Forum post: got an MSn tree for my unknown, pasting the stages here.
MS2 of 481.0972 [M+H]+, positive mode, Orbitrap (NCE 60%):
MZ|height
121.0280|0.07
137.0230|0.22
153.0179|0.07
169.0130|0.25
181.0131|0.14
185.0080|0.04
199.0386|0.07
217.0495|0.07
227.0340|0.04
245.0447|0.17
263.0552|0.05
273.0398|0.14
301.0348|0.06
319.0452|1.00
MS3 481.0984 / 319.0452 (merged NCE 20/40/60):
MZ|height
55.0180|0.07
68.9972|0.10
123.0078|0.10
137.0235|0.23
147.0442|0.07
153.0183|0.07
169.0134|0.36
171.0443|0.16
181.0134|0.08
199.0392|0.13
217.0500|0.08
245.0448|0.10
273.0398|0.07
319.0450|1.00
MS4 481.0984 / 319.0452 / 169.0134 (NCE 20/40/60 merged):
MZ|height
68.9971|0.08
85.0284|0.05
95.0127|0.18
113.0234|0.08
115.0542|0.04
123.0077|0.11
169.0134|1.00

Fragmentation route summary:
C21H21O13+, minus C6H10O5 gives C15H11O8+
- what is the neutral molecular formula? C21H20O13
- What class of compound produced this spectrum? Phenylpropanoids and polyketides > Flavonoids > Flavonoid glycosides
- Natural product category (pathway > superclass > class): Shikimates and Phenylpropanoids > Flavonoids
- What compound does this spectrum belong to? Quercetagitrin
- In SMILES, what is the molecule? O=c1c(O)c(-c2ccc(O)c(O)c2)oc2cc(OC3OC(CO)C(O)C(O)C3O)c(O)c(O)c12
- Which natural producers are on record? Tagetes erecta, Achillea biebersteinii, Tagetes patula, Tagetes lucida and others
